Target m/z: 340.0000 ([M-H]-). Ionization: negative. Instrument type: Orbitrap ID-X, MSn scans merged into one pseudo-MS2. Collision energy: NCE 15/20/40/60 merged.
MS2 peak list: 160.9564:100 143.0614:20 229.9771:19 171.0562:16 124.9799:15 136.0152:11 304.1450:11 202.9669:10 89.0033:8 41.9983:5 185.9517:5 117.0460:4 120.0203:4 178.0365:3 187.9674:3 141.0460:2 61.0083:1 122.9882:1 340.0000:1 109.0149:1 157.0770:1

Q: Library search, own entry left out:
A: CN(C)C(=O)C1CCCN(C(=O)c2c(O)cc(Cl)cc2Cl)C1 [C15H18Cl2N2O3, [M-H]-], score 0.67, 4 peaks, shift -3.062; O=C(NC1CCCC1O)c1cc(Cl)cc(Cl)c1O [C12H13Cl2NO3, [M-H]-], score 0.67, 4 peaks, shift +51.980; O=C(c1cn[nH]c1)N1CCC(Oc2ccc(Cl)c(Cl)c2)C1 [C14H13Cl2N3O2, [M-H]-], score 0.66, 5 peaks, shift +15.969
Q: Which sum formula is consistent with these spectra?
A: C12H9Cl2N5O3
Q: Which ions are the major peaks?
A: 178.0365 C6H4N5O2-, 160.9564 C6H3Cl2O-, 124.9799 C6H2ClO-, 89.0033 C6HO-
Q: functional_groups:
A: benzene ring, aryl chloride
Q: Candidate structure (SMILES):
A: CC(Oc1ccc(Cl)cc1Cl)c1nc(-c2nonc2N)no1
